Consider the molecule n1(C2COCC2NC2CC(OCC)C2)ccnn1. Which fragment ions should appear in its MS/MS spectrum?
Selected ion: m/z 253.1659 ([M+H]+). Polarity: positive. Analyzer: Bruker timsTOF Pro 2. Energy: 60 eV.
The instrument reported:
large, over 30%: [69.034 [C4H5O+]; 69.044; 80.050 [C5H6N+]; 93.045 [C5H5N2+]; 94.053 [C5H6N2+]; 95.059]
medium, 5 to 30%: [83.060]
CCS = 155.3
